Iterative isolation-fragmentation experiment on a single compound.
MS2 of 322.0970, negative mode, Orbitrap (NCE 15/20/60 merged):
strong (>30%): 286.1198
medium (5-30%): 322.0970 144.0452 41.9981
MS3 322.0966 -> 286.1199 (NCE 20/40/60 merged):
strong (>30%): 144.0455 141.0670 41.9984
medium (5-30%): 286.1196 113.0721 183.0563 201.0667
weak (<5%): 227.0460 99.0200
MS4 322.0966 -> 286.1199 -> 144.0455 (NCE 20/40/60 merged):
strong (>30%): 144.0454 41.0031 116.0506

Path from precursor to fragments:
C15H17ClN3O3- -(ClH)-> C15H16N3O3- -(C6H10N2O2)-> C9H6NO-
Q: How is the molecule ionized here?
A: [M+Cl]-
Q: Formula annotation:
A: C15H17N3O3
Q: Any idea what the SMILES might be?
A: CC(C)NC(=O)CNC(=O)c1ccnc(-c2ccco2)c1
